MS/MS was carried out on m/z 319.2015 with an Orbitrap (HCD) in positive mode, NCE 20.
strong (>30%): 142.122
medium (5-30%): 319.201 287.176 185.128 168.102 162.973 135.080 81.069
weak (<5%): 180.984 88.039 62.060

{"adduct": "[M+H]+", "formula": "C18H26N2O3", "fragments": "287.176 C17H23N2O2+, 185.128 C9H17N2O2+, 168.102 C9H14NO2+, 142.122 C8H16NO+, 135.080 C9H11O+, 88.039 C3H6NO2+, 81.069 C6H9+", "rdbe": "7", "smiles": "COCC(NC(=O)N1CCOCC2(CCC2)C1)c1ccccc1"}
